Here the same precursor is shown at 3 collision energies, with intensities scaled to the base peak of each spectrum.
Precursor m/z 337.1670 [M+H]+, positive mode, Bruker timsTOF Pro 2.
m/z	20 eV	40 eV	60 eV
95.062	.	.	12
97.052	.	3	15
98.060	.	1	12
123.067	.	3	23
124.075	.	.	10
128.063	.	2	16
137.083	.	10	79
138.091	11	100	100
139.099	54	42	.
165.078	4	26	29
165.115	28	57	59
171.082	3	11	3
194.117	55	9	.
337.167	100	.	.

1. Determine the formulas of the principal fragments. 171.082 C12H11O+, 165.115 C8H13N4+, 165.078 C7H9N4O+, 139.099 C6H11N4+, 137.083 C6H9N4+, 128.063 C10H8+, 123.067 C5H7N4+, 97.052 C3H5N4+
2. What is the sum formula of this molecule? C19H20N4O2
3. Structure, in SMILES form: CC(Oc1cccc2ccccc12)C(=O)Nc1nnc2n1CCCC2
